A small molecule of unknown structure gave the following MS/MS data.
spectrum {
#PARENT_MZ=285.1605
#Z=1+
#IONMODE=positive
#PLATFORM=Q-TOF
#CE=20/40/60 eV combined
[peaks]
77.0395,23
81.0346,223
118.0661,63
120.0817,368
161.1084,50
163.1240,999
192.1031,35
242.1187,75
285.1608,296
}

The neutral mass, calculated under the [M+H]+ assumption, is 285.1605 - 1.0073 = 284.1532 Da.
Filtering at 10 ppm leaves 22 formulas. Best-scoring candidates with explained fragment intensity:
C14H21FN2O3 -1.4 ppm, 96%
C17H20N2O2 +2.6 ppm, 100%
C10H17FN8O +8.1 ppm, 98%
C14H24N2O2S -9.2 ppm, 96%
m/z 192.1031: C11H14NO2+ (C17H20N2O2); unassigned (C10H17FN8O).
Formula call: C17H20N2O2 | +2.6 ppm | RDBE 9
How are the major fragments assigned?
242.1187 C15H16NO2+, loss of C2H5N
192.1031 C11H14NO2+, loss of C6H7N
163.1240 C10H15N2+, loss of C7H6O2
161.1084 C10H13N2+, loss of C7H8O2
120.0817 C8H10N+, loss of C9H11NO2
118.0661 C8H8N+, loss of C9H13NO2
81.0346 C5H5O+, loss of C12H16N2O
Cleavage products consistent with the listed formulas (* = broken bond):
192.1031 *CCN(CC*)C(=O)CCc1ccco1
163.1240 *N1CCN(c2ccccc2)CC1
161.1084 *N1CCN(c2ccccc2)CC1
81.0346 *Cc1ccco1
Note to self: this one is O=C(CCc1ccco1)N1CCN(c2ccccc2)CC1, C17H20N2O2.
